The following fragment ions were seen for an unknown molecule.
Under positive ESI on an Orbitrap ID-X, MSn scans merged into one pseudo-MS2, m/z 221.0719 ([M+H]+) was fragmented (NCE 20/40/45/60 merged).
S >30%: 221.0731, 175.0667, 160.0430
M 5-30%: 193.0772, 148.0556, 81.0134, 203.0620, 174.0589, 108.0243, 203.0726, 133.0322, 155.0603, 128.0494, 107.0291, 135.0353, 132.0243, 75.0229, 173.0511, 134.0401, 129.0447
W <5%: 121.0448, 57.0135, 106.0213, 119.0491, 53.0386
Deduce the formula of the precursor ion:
C11H10FN2O2+
Determine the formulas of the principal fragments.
193.0772 C10H10FN2O+; 175.0667 C10H8FN2+; 160.0430 C9H5FN2+
Based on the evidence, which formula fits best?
C11H9FN2O2
Translate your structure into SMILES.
n1c(C)c(C)nc2c(C(=O)O)cc(F)cc12
